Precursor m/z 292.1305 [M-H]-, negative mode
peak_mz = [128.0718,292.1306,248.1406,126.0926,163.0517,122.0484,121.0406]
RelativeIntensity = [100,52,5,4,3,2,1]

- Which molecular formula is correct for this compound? C14H19N3O4
- Major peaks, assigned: 248.1406 C13H18N3O2-; 128.0718 C6H10NO2-; 126.0926 C7H12NO-
- Proposed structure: O=C(O)C1CCCCN1C(=O)CCc1nc(C2CC2)no1
- Any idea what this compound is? 1-[3-(3-cyclopropyl-1,2,4-oxadiazol-5-yl)propanoyl]piperidine-2-carboxylic acid
- Instrument: Bruker timsTOF Pro 2
- Which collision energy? stepped 20/40/60 eV
- CCS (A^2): 177.9
